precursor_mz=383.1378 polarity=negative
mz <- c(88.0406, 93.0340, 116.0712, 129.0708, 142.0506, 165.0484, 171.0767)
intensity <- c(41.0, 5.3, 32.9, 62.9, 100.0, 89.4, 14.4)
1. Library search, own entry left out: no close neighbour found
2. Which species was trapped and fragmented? [M+HCOO]-
3. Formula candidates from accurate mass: C17H23ClN2O3 (-0.4 ppm), C12H24Cl2N6O (+2.2 ppm), C23H18N2O (-6.8 ppm), C15H22ClF3N2O (+6.9 ppm); 52 CHNOPSFCl formulas within 10 ppm
4. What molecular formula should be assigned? C17H23ClN2O3
5. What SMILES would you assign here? O=C(NCC1(O)CCOC1)NCC1(c2ccccc2Cl)CCC1
6. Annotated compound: 3-{[1-(2-chlorophenyl)cyclobutyl]methyl}-1-[(3-hydroxyoxolan-3-yl)methyl]urea
7. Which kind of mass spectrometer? Bruker timsTOF Pro 2
8. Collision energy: 40 eV
9. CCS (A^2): 187.1
